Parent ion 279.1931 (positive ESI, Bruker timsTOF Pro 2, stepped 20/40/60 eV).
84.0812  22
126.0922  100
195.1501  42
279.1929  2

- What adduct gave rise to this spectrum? [M+H]+
- Determine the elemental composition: C13H22N6O
- Deduce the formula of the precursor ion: C13H23N6O+
- Label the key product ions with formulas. 195.1501 C11H19N2O+, 126.0922 C7H12NO+, 84.0812 C5H10N+
- Compound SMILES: CC(=O)N(CC1CCCN1Cc1nnnn1C)C1CC1
